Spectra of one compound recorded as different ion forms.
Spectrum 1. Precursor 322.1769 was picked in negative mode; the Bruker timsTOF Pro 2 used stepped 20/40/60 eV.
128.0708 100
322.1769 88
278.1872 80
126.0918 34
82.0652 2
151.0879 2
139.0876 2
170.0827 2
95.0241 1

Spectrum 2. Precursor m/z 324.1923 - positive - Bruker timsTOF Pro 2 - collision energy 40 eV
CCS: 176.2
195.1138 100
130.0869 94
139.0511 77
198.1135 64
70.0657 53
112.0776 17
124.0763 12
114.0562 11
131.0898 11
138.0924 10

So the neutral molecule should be 323.1842 from 322.1769 as [M-H]-; 323.1850 from 324.1923 as [M+H]+.
Formula: C16H25N3O4
Fragments: from the [M-H]- precursor, 278.1872 C15H24N3O2-, 128.0708 C6H10NO2-, 126.0918 C7H12NO-
Name: 2-{1-[4-(3-tert-butyl-1,2,4-oxadiazol-5-yl)butanoyl]pyrrolidin-2-yl}acetic acid
Smiles: CC(C)(C)c1noc(CCCC(=O)N2CCCC2CC(=O)O)n1
